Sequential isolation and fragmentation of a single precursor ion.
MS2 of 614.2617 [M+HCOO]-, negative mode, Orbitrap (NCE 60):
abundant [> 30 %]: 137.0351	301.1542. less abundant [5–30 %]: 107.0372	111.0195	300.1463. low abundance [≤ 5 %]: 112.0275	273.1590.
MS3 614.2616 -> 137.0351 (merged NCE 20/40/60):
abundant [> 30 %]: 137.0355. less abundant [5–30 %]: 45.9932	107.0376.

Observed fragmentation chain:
C33H36N5O7- -(C27H31N3O5)-> C6H5N2O2-
{"formula": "C32H35N5O5", "smiles": "COc1ccc(C2(CNC(=O)C(Cc3c[nH]c4ccccc34)NC(=O)Nc3ccc([N+](=O)[O-])cc3)CCCCC2)cc1", "name": "ML-18"}
